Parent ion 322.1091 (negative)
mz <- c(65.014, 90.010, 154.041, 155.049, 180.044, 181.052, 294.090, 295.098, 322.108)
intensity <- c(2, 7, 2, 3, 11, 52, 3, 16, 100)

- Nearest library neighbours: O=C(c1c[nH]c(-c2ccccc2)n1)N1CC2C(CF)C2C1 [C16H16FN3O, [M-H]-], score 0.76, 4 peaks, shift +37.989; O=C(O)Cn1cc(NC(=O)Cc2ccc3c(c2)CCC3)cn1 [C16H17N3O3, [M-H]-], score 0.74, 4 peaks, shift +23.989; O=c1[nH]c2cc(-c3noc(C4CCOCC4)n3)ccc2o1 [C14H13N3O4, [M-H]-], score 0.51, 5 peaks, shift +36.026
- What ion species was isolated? [M-H]-
- So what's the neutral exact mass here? 323.1171
- Possible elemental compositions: C20H13N5 (-2.2 ppm), C8H20ClF2N5O4 (-2.5 ppm), C11H21F4NO3S (-4.5 ppm); 22 CHNOPSFCl formulas within 5 ppm
- What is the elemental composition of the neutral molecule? C20H13N5
- Best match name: iFSP1
- Any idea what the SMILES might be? Cc1ccc(-c2c(C#N)c(N)n3c(nc4ccccc43)c2C#N)cc1
- Instrument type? Orbitrap ID-X, MSn scans merged into one pseudo-MS2
- Which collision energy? NCE 20/40/60 merged
